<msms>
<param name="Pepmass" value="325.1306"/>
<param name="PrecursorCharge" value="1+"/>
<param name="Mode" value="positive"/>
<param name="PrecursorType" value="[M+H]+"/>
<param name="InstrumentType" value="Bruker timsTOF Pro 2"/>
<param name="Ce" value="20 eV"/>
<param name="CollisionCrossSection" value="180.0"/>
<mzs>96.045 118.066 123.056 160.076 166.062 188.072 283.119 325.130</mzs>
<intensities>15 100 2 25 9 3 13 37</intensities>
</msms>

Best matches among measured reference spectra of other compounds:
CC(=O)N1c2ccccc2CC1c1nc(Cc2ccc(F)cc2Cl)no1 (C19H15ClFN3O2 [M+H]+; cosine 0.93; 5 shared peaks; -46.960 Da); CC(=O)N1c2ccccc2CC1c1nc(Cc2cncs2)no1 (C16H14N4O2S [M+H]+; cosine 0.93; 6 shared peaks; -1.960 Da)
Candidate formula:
C17H16N4O3
Can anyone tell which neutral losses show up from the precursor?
C2H2O (ketene) to 283.119
Identified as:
1-[(2S)-2-{3-[(2-methyl-1,3-oxazol-5-yl)methyl]-1,2,4-oxadiazol-5-yl}-2,3-dihydro-1H-indol-1-yl]ethan-1-one
Elucidated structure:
CC(=O)N1c2ccccc2CC1c1nc(Cc2cnc(C)o2)no1
